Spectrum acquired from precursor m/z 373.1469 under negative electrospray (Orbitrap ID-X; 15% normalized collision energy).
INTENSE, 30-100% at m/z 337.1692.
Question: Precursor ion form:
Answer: [M+Cl]-
Question: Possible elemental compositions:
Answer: C16H26N4O2S (-0.4 ppm), C17H32Cl2O2 (-1.3 ppm), C24H22N2 (-2.4 ppm); 17 CHNOPSFCl formulas within 5 ppm
Question: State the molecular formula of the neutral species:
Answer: C16H26N4O2S
Question: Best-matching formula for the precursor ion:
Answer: C16H26ClN4O2S-
Question: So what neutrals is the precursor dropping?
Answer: ClH (hydrogen chloride) to 337.1692
Question: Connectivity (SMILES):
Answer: CNC(=O)C1CCCN(C(=O)Nc2sc(C)nc2CC(C)C)C1
